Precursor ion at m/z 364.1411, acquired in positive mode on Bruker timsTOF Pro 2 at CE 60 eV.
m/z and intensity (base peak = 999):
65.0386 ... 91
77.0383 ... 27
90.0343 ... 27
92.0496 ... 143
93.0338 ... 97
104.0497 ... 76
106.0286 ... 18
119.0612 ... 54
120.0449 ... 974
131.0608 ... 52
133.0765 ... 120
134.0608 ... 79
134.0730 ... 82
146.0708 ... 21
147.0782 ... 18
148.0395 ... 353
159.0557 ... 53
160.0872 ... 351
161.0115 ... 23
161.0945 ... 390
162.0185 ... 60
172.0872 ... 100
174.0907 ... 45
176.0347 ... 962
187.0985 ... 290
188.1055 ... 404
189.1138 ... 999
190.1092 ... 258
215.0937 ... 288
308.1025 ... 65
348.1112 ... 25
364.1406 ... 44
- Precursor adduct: [M+H]+
- Formula: C19H17N5O3
- Best-matching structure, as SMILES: Cc1nnc(-c2cccc(NC(=O)c3cccc4c3oc(=O)n4C)c2)n1C
- Identify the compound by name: N-[3-(4,5-dimethyl-4H-1,2,4-triazol-3-yl)phenyl]-3-methyl-2-oxo-2,3-dihydro-1,3-benzoxazole-7-carboxamide
